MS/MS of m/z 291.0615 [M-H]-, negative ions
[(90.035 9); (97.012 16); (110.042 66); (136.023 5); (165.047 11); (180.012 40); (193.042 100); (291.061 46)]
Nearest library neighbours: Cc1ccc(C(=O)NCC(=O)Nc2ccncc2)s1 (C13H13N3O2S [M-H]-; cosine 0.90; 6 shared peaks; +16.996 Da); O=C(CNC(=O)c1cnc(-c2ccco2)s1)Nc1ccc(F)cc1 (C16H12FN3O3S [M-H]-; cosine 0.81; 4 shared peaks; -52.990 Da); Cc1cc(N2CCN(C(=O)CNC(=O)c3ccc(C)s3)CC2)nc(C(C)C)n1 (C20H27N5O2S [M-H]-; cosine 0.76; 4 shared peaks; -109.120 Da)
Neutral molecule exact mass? 292.0682
Possible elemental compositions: C6H15ClF2N6OS (+1.1 ppm), C14H13FN2O2S (+2.1 ppm), C13H15ClF2O3 (+3.4 ppm), C15H14FO3P (+7.9 ppm), C12H17ClO6 (-8.9 ppm); 54 CHNOPSFCl formulas within 10 ppm
What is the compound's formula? C14H13FN2O2S
Fragment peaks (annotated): 193.042 C9H6FN2O2-, 180.012 C8H6NO2S-, 165.047 C8H6FN2O-, 136.023 C7H6NS-, 110.042 C6H5FN-, 97.012 C5H5S-, 90.035 C6H4N-
Neutral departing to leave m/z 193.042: C5H6S
Write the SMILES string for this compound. c1(F)cccc(NC(=O)CNC(=O)c2ccc(C)s2)c1
MS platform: Bruker timsTOF Pro 2
Which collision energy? stepped 20/40/60 eV
CCS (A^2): 169.8
